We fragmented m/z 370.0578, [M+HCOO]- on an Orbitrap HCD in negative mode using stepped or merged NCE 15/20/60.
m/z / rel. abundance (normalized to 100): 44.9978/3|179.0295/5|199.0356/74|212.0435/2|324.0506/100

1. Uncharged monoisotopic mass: 325.0594
2. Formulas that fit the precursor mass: C9H19Cl2F2N3OS (+0.6 ppm), C15H11ClF3N3 (+0.7 ppm), C10H9ClFN9O (-2.0 ppm), C15H13F2NO3S (+3.6 ppm); 39 CHNOPSFCl formulas within 5 ppm
3. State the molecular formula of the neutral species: C15H11ClF3N3
4. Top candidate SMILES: Nc1nc2cc(C(F)(F)F)ccc2n1Cc1ccc(Cl)cc1
